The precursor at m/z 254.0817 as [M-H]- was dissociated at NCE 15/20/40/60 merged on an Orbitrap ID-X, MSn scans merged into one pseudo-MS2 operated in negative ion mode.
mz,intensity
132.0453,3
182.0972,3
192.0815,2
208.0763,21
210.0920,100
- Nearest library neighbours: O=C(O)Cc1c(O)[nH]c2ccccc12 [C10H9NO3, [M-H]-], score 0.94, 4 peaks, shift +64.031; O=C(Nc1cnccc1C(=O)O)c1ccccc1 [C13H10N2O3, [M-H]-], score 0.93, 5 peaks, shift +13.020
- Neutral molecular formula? C15H13NO3
- Give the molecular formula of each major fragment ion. 210.0920 C14H12NO-, 208.0763 C14H10NO-, 182.0972 C13H12N-
- Into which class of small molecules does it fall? Organic oxygen compounds > Organooxygen compounds > Carbonyl compounds
- Write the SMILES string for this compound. O=C(c1ccccc1)c1ccc2n1CCC2C(=O)O
- Library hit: Ketorolac
